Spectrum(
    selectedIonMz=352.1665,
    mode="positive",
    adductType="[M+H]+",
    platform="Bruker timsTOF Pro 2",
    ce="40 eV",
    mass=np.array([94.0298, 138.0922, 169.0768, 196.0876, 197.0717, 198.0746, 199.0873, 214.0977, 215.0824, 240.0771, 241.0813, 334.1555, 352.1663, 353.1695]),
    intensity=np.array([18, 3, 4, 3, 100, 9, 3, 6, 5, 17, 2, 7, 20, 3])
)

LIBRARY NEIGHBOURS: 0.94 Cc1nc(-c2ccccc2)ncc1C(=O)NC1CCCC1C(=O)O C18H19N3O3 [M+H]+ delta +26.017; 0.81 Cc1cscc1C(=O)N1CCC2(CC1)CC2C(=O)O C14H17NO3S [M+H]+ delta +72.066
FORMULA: C20H21N3O3
NEUTRAL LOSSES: H2O (water) to 334.1555
SMILES: Cc1nc(-c2ccccc2)ncc1C(=O)NC1C2CCC(C2)C1C(=O)O
